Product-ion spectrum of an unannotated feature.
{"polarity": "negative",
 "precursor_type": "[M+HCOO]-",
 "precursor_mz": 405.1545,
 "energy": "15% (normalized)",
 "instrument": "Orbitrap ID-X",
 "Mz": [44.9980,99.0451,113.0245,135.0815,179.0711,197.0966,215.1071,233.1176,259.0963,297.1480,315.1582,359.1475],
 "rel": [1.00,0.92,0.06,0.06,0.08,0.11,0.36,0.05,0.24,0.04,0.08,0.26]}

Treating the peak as [M+HCOO]- leaves a neutral of 405.1545 - 44.9982 = 360.1563 Da.
39 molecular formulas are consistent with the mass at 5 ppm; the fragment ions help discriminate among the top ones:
C21H25FO2S +1.0 ppm, 100%
C14H17FN10O -2.2 ppm, 98%
C20H24O6 -2.8 ppm, 100%
C16H20F4N4O -2.9 ppm, 100%
C16H20N6O4 +4.7 ppm, 100%
Rather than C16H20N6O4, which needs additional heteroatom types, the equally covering C20H24O6 is selected (-2.8 ppm, RDBE 9).
Diagnostic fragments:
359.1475 C20H23O6-, loss of formic acid from the adduct (CH2O2)
315.1582 C19H23O4-, loss of C2H2O4
297.1480 C19H21O3-, loss of C2H4O5
259.0963 C15H15O4-, loss of C6H10O4
233.1176 C14H17O3-, loss of C7H8O5
215.1071 C14H15O2-, loss of C7H10O6
197.0966 C14H13O-, loss of C7H12O7
99.0451 C5H7O2-, loss of C16H18O6
44.9980 CHO2-, loss of C20H24O6
Solution: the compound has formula C20H24O6 and SMILES C=C1C(=O)OC2CC(C)=CC(=O)C=C(C)C(OC(=O)C(C)=CC)C(O)C12.
Which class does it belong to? Prenol lipids / Terpene lactones
